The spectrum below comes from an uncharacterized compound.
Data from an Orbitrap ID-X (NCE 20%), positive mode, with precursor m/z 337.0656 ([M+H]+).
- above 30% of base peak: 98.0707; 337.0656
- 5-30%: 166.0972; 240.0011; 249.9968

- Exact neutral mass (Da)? 336.0586
- Elemental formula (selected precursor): C14H18BrN4O+
- Which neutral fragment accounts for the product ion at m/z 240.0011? C4H7N3
- Anyone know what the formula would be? C14H17BrN4O
- Anyone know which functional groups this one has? amide, benzene ring, aryl bromide
- Annotated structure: Cc1nc(C)n(CC(C)C(=O)Nc2ccc(Br)cc2)n1
- Title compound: N-(4-bromophenyl)-3-(3,5-dimethyl-1H-1,2,4-triazol-1-yl)-2-methylpropanamide
